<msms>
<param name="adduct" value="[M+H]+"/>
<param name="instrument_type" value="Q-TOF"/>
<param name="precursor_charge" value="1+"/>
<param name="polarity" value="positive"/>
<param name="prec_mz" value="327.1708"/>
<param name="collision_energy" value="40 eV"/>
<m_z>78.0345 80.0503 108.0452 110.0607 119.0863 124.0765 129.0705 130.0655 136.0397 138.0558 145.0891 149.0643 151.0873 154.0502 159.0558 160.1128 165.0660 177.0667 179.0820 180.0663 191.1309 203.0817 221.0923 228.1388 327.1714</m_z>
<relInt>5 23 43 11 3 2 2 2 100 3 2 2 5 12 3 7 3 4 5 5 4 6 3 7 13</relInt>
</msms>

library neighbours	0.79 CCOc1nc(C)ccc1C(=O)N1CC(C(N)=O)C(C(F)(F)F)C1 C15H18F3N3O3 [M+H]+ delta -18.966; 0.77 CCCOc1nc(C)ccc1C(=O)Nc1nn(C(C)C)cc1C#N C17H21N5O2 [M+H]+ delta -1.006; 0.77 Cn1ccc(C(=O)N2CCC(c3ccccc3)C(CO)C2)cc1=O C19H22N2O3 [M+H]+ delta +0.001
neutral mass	326.1630
formula	C19H22N2O3
groups	amide, benzene ring, pyridine, morpholine
smiles	CCc1ccc(C2CN(C(=O)c3ccn(C)c(=O)c3)CCO2)cc1
